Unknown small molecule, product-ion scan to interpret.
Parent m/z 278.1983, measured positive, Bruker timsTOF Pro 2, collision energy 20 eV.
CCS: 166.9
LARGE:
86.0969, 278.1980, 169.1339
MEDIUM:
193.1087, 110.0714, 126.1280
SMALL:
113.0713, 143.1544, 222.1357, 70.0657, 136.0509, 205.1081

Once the [M+H]+ adduct is accounted for, M = 278.1983 - 1.0073 = 277.1910 Da.
A 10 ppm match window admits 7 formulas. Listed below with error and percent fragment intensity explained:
C11H24FN5O2 -1.4 ppm, 75%
C14H23N5O +2.8 ppm, 98%
C12H28N3O2P -3.2 ppm, 75%
C11H27N5OS -9.4 ppm, 75%
C14H23N5O (+2.8 ppm, RDBE 6) gives the best fit to the product ions.
Observed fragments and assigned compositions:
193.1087 C9H13N4O+, loss of C5H11N
169.1339 C9H17N2O+, loss of C5H7N3
126.1280 C8H16N+, loss of C6H8N4O
110.0714 C5H8N3+, loss of C9H16N2O
86.0969 C5H12N+, loss of C9H12N4O
Matched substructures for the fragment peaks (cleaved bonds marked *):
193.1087 *CC(*)CNC(=O)NCc1cnccn1
169.1339 *C(=O)NCC1CCN1C(C)(C)C
126.1280 *CC1CCN1C(C)(C)C
110.0714 *NCc1cnccn1
Compound: 3-[(1-tert-butylazetidin-2-yl)methyl]-1-[(pyrazin-2-yl)methyl]urea. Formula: C14H23N5O. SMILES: N1(C(C)(C)C)CCC1CNC(=O)NCc1cnccn1.
